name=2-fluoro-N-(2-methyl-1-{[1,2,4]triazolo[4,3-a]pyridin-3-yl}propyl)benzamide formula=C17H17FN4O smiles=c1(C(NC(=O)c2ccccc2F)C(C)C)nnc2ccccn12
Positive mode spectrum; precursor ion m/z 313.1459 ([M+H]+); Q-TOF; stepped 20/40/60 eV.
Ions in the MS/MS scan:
M/Z,Height,assignment
313.1464,1.000,C17H18FN4O+
123.0244,0.981,C7H4FO+
120.0561,0.668,C6H6N3+
95.0292,0.219,C6H4F+
174.1033,0.182,
93.0449,0.143,
194.0979,0.040,C11H13FNO+
78.0339,0.035,C5H4N+
